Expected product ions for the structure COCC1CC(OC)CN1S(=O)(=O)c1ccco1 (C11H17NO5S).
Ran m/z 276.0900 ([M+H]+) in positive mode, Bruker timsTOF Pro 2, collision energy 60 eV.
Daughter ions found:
68.0501 (48%) <C4H6N+>, 77.0391 (28%), 78.0334 (7%) <C5H4N+>, 80.0499 (100%) <C5H6N+>, 82.0433 (6%) <C5H6O+>, 82.0654 (9%) <C5H8N+>, 83.0129 (28%), 91.0551 (24%), 94.9806 (9%), 95.0132 (47%), 97.0652 (6%) <C6H9O+>, 98.0601 (20%) <C5H8NO+>, 111.0443 (66%) <C6H7O2+>, 114.9851 (8%) <C4H3O2S+>, 118.0667 (9%), 130.9800 (25%) <C4H3O3S+>
CCS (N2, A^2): 149.6
